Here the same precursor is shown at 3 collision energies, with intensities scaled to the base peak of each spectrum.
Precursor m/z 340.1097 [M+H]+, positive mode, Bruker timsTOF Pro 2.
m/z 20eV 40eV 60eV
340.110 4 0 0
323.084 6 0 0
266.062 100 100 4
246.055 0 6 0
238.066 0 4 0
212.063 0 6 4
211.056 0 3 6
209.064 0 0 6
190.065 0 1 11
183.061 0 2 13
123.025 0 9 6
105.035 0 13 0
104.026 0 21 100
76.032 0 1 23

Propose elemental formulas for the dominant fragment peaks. 266.062 C16H9FNO2+, 190.065 C14H8N+
Give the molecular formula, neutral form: C18H14FN3O3
Name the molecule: 2-({2-[5-(2-fluorophenyl)-1,3-oxazol-2-yl]phenyl}formamido)acetamide
Please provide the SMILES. NC(=O)CNC(=O)c1ccccc1-c1ncc(-c2ccccc2F)o1
